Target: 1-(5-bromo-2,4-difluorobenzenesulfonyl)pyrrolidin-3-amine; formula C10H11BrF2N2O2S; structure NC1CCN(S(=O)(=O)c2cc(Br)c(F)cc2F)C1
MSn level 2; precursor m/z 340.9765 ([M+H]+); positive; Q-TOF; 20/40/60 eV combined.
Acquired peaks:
30-100%: m/z 190.9312,254.8928,323.9507,340.9776
5-30%: m/z 112.0125,178.9311,206.9255,218.9372
